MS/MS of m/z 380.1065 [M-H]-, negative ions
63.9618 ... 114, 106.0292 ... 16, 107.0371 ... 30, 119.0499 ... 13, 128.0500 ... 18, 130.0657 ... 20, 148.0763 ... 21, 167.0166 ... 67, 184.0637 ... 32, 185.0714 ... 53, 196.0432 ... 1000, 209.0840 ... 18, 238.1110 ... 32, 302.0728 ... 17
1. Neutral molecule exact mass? 381.1147
2. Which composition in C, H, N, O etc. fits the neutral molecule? C20H19N3O3S
3. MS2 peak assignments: 196.0432 C9H10NO2S-, 167.0166 C8H7O2S-, 63.9618 O2S-
4. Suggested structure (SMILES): O=S(=O)(Nc1ccc(Oc2cccnc2)cc1)c1ccc2c(c1)CNCC2
5. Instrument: Orbitrap ID-X
6. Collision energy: NCE 60
